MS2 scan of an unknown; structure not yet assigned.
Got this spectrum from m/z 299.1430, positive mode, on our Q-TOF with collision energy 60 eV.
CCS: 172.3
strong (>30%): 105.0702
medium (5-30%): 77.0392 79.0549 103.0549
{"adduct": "[M+H]+", "formula": "C14H22N2O3S", "smiles": "Cc1ccc(CNCCS(=O)(=O)N2CCOCC2)cc1"}
